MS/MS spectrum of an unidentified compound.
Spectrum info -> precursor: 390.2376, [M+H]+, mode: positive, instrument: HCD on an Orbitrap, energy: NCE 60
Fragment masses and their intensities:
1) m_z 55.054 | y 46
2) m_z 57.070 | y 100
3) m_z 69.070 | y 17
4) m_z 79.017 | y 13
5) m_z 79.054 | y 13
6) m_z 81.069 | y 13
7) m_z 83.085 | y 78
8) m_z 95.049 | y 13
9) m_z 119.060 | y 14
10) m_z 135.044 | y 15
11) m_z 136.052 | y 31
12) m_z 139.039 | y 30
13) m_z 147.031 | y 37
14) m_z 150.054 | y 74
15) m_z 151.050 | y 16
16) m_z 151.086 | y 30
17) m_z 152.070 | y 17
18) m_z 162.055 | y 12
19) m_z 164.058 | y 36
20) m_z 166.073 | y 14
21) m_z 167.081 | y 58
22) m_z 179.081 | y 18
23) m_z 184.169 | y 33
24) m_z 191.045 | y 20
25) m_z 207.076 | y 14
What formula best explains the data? C21H31N3O4
Output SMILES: COc1cc(C=NNC(=O)C2CCC(C(C)(C)C)CC2)ccc1OCC(N)=O
